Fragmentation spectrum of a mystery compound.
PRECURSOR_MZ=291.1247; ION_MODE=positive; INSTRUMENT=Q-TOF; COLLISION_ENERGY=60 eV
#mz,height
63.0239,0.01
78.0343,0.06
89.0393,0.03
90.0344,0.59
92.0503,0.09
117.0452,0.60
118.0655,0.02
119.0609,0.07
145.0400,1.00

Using [M+H]+, the arithmetic 291.1247 - 1.0073 gives 290.1174 Da for M.
Filtering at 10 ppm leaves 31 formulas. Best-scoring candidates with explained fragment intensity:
C14H15FN4O2 -1.7 ppm, 100%
C17H14N4O +2.3 ppm, 100%
C15H19N2O2P -3.4 ppm, 100%
C16H19ClN2O -4.0 ppm, 100%
C14H18N4OS -9.3 ppm, 100%
Result: C17H14N4O (+2.3 ppm, RDBE 13). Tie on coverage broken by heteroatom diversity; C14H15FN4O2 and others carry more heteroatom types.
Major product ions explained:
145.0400 C8H5N2O+, loss of C9H10N2
119.0609 C7H7N2+, loss of C10H8N2O
117.0452 C7H5N2+, loss of C10H10N2O
Substructures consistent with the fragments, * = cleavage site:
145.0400 *C(=O)c1cnn2ccccc12
119.0609 *c1cnn2ccccc12
117.0452 *c1cnn2ccccc12
Record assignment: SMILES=Cn1ccc2ccc(NC(=O)c3cnn4ccccc34)cc21; formula=C17H14N4O
